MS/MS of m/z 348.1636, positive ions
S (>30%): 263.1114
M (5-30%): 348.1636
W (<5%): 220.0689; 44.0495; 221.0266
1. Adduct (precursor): [M+H]+
2. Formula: C14H20F3N5O2
3. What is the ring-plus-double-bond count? 6
4. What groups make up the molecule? amide, tertiary amine, piperidine, trifluoromethyl
5. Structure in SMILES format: Cn1c(C(F)(F)F)nn(C2CCN(CC(=O)NC3CC3)CC2)c1=O
6. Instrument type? Orbitrap ID-X
7. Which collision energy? 30% (normalized)
